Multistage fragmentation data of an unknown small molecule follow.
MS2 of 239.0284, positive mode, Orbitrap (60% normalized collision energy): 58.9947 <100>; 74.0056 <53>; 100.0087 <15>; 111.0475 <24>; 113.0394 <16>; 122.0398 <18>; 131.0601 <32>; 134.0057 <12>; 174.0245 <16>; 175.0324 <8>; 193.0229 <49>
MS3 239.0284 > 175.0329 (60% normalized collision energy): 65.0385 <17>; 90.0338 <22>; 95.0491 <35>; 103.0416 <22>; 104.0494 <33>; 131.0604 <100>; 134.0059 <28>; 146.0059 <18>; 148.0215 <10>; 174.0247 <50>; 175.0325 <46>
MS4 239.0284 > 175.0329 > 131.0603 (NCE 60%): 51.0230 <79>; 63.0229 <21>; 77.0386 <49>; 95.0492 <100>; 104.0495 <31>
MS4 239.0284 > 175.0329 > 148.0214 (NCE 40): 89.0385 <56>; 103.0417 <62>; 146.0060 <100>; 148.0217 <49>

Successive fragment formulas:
C10H8FN2O2S+ -(CHFO2)-> C9H7N2S+ -(CS)-> C8H7N2+
C10H8FN2O2S+ -(CHFO2)-> C9H7N2S+ -(CHN)-> C8H6NS+
How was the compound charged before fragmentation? [M+H]+. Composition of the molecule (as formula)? C10H7FN2O2S. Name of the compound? 2-fluoro-4-[(1,3-thiazol-2-yl)amino]benzoic acid. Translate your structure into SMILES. O=C(O)c1ccc(Nc2nccs2)cc1F.
